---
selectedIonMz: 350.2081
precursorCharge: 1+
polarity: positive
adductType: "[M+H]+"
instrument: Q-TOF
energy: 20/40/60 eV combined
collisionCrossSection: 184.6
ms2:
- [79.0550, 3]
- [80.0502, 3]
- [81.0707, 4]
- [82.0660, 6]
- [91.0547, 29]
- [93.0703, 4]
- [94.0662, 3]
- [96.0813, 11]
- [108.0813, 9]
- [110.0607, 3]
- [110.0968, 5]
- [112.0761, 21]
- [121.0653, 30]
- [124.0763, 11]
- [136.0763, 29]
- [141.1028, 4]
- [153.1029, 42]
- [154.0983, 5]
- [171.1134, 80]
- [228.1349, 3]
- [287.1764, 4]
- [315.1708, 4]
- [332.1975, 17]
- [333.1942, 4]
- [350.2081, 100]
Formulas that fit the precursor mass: C18H27N3O4 (+1.9 ppm), C16H29F2N3OS (+2.5 ppm), C15H31N3O4S (-7.7 ppm), C23H27NO2 (-9.6 ppm); 29 CHNOPSFCl formulas within 10 ppm. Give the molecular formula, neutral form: C18H27N3O4. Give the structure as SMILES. COc1ccccc1CN(C)C(=O)CN1CCCC(O)(CC(N)=O)C1.
